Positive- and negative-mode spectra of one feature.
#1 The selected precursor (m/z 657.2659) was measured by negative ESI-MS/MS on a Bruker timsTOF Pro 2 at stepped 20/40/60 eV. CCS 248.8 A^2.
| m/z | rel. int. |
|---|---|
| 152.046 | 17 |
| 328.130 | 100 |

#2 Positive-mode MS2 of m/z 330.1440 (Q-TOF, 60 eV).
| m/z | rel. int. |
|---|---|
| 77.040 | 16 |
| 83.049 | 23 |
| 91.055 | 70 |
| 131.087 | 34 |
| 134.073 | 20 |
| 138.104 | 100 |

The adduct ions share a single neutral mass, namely 329.1366 from 657.2659 as [2M-H]-, 329.1367 from 330.1440 as [M+H]+.
FORMULA	C17H19N3O4
FRAGMENTS	from the [2M-H]- precursor, 328.130 C17H18N3O4-, 152.046 C6H6N3O2-
SMILES	CC(NC(=O)c1ccc(=O)n(C)n1)C(Cc1ccccc1)C(=O)O
